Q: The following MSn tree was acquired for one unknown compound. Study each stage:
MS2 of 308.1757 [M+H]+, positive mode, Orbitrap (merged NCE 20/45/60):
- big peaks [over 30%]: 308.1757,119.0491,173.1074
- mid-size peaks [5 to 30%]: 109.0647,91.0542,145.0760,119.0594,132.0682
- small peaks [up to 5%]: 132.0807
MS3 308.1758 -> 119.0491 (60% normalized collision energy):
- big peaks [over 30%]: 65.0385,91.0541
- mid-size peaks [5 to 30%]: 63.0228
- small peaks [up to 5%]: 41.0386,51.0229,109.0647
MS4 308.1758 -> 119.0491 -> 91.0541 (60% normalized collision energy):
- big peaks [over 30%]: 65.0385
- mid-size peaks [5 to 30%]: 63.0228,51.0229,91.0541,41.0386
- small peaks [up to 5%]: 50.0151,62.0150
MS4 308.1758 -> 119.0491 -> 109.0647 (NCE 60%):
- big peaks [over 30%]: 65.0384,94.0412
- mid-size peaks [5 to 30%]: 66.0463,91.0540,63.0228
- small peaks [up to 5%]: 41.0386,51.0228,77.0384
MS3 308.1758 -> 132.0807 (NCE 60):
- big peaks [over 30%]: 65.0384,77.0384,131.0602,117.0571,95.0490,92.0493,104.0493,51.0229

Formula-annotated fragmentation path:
C19H22N3O+ -(C11H15N3)-> C8H7O+ -(CO)-> C7H7+
C19H22N3O+ -(C10H12N2O)-> C9H10N+
{"formula": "C19H21N3O", "smiles": "CCCn1c(CNC(=O)c2cccc(C)c2)nc2ccccc21"}
